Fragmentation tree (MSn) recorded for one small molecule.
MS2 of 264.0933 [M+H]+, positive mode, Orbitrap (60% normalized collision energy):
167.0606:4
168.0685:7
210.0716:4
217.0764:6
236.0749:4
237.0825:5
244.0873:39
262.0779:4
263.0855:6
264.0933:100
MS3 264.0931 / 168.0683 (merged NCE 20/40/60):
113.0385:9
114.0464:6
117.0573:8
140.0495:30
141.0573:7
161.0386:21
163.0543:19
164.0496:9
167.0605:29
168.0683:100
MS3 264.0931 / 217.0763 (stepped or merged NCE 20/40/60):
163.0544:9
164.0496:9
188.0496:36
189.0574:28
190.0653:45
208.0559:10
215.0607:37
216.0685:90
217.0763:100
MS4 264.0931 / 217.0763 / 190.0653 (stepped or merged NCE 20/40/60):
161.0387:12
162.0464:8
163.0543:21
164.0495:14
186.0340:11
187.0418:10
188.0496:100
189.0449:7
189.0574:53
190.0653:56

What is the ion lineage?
C16H11FN3+, minus C5H3FN gives C11H8N2+
C16H11FN3+, minus CH2FN gives C15H9N2+, minus CHN gives C14H8N+
- What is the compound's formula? C16H10FN3
- Chemical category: Pyridoindoles
- Connectivity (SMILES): n1ccc2[nH]c3cc(-c4ccc(F)nc4)ccc3c2c1
